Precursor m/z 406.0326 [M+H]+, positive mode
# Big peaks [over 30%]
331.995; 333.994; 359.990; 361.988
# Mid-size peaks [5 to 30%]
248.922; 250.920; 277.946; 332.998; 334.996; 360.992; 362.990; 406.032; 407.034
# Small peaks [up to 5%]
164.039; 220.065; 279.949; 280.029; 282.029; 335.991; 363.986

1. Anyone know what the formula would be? C15H20BrNO5S
2. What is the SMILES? CCOC(=O)C1CCCN(S(=O)(=O)c2ccc(Br)c(OC)c2)C1
3. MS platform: Bruker timsTOF Pro 2
4. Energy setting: 20 eV
5. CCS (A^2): 181.2
